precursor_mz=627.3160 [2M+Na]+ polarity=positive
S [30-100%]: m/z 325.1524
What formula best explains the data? C17H22N2O3
Formula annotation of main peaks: 325.1524 C17H22N2NaO3+
Instrument: Bruker timsTOF Pro 2
CE: 20/40/60 eV combined
Collision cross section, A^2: 254.5
